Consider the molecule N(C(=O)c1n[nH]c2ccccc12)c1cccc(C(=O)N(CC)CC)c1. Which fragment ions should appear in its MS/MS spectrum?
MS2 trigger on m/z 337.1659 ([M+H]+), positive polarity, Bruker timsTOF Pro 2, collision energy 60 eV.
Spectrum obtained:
| MZ | Abundance |
| :--- | :--- |
| 89.039 | 12 |
| 90.034 | 51 |
| 92.050 | 26 |
| 117.045 | 30 |
| 120.045 | 18 |
| 145.040 | 100 |
CCS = 186.0
